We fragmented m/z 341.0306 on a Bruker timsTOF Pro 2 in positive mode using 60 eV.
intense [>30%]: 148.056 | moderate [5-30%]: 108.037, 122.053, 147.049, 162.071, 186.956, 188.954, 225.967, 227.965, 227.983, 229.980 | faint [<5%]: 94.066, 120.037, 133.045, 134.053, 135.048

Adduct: [M+H]+
Formula: C14H14BrFN2O2
Smiles: O1CCN(Cc2ccon2)CC1c1ccc(F)c(Br)c1
